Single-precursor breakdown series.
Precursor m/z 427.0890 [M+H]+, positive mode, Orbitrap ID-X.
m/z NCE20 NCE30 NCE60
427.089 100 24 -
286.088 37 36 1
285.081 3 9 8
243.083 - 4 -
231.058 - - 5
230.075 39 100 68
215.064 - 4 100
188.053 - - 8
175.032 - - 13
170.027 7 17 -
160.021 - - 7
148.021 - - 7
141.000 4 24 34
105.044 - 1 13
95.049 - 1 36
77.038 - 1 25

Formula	C20H18N4O3S2
Name	N-({3-[3-(2-ETHYL-1,3-THIAZOL-4-YL)PHENYL]-1,2,4-OXADIAZOL-5-YL}METHYL)BENZENESULFONAMIDE
Smiles	CCc1nc(-c2cccc(-c3noc(CNS(=O)(=O)c4ccccc4)n3)c2)cs1
